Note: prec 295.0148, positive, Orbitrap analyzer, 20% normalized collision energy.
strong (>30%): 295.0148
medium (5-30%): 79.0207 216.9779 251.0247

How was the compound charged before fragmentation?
[M+Na]+
Monoisotopic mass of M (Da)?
272.0256
Which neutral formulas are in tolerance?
C13H8N2O3S (+0.1 ppm), C10H12ClF3OS (+2.3 ppm), C8H9ClN6OS (+3.2 ppm); 23 CHNOPSFCl formulas within 5 ppm
Empirical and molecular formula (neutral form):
C13H8N2O3S
Fragment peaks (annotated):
251.0247 C12H8N2NaOS+
Predicted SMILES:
O=C(O)c1cnc2scc(-c3ccccc3)n2c1=O
